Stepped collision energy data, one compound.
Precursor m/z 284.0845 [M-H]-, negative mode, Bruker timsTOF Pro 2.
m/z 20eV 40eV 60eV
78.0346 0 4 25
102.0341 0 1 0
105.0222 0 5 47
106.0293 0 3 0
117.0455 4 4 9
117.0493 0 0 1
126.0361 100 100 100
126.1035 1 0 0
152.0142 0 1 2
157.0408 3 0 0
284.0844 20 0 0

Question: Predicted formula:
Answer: C15H12FN3O2
Question: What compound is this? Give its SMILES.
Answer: O=C(Cn1ncc2ccccc21)Nc1c(O)cccc1F
